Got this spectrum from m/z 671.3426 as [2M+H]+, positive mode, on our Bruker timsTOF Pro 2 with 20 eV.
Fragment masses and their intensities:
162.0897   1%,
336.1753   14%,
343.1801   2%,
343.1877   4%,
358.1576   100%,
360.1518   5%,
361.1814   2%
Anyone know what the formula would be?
C17H25N3O2S
Molecular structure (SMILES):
CCCS(=O)(=O)Nc1cccc(NC2CCCC(C#N)C2)c1C
Can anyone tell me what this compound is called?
N-{3-[(3-cyanocyclohexyl)amino]-2-methylphenyl}propane-1-sulfonamide
